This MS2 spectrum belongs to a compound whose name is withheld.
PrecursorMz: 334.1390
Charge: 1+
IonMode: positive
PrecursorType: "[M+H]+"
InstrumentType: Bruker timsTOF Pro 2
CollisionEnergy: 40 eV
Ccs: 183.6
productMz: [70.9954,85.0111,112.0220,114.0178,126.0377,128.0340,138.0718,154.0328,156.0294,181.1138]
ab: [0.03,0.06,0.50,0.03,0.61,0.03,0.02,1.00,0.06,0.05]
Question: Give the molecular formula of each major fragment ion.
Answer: 181.1138 C10H14FN2+; 154.0328 C7H8NOS+; 126.0377 C6H8NS+; 112.0220 C5H6NS+
Question: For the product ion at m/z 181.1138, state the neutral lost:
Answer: C7H7NOS
Question: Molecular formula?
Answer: C17H20FN3OS
Question: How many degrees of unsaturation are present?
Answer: 9
Question: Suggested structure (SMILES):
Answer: Cc1nc(CCC(=O)N2CCN(c3ccc(F)cc3)CC2)cs1
Question: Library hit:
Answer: 1-[4-(4-fluorophenyl)piperazin-1-yl]-3-(2-methyl-1,3-thiazol-4-yl)propan-1-one
